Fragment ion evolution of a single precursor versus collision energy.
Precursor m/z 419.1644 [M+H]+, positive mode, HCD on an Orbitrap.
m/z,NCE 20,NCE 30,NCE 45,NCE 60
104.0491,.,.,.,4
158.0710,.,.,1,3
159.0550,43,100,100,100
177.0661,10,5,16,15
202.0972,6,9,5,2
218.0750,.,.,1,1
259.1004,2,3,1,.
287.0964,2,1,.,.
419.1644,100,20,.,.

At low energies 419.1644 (C22H23N6OS+) dominates the spectrum; 159.0550 (C9H7N2O+) does so at high energies.
1. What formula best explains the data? C22H22N6OS
2. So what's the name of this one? 1-METHYL-3-{4-[5-(4-METHYL-1,3-THIAZOL-2-YL)PYRIDIN-2-YL]PIPERAZINE-1-CARBONYL}-1H-INDAZOLE
3. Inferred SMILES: Cc1csc(-c2ccc(N3CCN(C(=O)c4nn(C)c5ccccc45)CC3)nc2)n1
